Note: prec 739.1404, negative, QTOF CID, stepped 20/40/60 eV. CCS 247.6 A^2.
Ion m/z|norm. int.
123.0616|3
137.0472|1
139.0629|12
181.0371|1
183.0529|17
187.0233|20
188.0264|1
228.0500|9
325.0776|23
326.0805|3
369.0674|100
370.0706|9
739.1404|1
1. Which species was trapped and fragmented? [2M-H]-
2. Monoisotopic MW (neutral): 370.0747
3. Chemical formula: C14H15FN4O5S
4. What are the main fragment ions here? 369.0674 C14H14FN4O5S-; 325.0776 C13H14FN4O3S-; 228.0500 C10H11FNO2S-; 183.0529 C6H7N4O3-; 139.0629 C5H7N4O-
5. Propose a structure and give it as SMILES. Cc1ccc(CS(=O)(=O)N2Cc3n[nH]c(=O)n3CC2C(=O)O)cc1F
